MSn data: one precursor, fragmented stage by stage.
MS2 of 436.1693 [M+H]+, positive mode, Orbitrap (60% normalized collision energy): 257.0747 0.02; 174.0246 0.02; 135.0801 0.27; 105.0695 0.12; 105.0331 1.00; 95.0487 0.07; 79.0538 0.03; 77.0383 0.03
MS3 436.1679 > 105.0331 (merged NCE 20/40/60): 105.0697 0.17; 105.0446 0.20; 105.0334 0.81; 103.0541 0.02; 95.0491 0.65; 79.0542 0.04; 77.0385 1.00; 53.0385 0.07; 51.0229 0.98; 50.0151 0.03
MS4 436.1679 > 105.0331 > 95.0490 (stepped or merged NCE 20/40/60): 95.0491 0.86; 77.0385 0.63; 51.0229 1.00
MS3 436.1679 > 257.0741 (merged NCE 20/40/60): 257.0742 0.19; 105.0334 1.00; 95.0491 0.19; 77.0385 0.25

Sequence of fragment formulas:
C24H26N3O3S+ -(C17H21N3O2S)-> C7H5O+
C24H26N3O3S+ -(C10H13NO2)-> C14H13N2OS+
What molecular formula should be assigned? C24H25N3O3S. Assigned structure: COc1ccccc1CCNC(=O)C1CCCc2sc(NC(=O)c3ccccc3)nc21.
